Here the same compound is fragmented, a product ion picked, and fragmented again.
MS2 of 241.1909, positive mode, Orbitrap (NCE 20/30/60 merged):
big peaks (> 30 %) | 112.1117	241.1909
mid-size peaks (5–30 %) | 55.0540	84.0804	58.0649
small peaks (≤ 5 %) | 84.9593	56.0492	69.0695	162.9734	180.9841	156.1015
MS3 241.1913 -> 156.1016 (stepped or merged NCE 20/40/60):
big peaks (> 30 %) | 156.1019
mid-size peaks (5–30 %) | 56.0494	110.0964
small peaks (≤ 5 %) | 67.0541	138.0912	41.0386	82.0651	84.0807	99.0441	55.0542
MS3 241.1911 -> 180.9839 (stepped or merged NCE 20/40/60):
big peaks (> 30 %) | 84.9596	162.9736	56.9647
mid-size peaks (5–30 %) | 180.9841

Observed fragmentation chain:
C13H25N2O2+ -(C5H11N)-> C8H14NO2+
ADDUCT	[M+H]+
FORMULA	C13H24N2O2
SMILES	CCN1CCC(N2CCC(C(=O)O)CC2)CC1
